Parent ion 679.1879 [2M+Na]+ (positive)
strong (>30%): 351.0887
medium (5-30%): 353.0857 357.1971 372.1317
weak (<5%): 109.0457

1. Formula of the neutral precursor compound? C16H16N4O2S
2. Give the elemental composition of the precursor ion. C32H32N8NaO4S2+
3. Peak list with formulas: 351.0887 C16H16N4NaO2S+
4. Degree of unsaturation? 11
5. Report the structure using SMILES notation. Cc1cc(C(=O)N2CCc3sccc3C2)c2c(=O)[nH]n(C)c2n1
6. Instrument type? Bruker timsTOF Pro 2
7. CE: 20/40/60 eV combined
8. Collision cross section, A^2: 257.0
